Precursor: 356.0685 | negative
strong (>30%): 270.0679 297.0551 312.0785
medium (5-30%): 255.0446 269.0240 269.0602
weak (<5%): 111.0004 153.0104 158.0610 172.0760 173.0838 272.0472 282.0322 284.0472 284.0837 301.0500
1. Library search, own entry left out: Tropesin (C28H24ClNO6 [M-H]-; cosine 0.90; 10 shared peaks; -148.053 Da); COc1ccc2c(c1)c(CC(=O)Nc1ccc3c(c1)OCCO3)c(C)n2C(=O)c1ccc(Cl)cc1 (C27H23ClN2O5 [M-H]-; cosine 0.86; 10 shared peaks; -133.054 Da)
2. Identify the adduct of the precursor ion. [M-H]-
3. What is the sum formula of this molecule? C19H16ClNO4
4. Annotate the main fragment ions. 312.0785 C18H15ClNO2-, 297.0551 C17H12ClNO2-, 284.0837 C17H15ClNO-, 270.0679 C16H13ClNO-
5. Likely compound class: Benzoylindoles
6. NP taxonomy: Alkaloids; Tryptophan alkaloids; Carboline alkaloids
7. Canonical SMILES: c1(C)c(CC(=O)O)c2cc(OC)ccc2n1C(=O)c1ccc(Cl)cc1
8. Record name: indomethacin
9. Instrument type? Orbitrap ID-X
10. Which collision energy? 20% (normalized)
